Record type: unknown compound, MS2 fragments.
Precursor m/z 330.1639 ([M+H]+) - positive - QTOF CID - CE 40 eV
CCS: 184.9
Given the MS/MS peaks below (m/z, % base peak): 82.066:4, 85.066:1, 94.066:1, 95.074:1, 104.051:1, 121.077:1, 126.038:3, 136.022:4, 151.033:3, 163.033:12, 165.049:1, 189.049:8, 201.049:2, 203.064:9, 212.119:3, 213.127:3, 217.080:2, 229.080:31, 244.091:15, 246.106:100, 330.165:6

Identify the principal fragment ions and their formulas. 246.106 C13H16N3S+; 244.091 C13H14N3S+; 229.080 C13H13N2S+; 203.064 C11H11N2S+; 163.033 C8H7N2S+. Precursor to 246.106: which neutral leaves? C5H8O. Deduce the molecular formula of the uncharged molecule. C18H23N3OS. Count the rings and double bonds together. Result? 9. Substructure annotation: amide, pyridine, piperidine, thiazole. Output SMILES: CCCCC(=O)N1CCC(c2nc(-c3ccncc3)cs2)CC1.
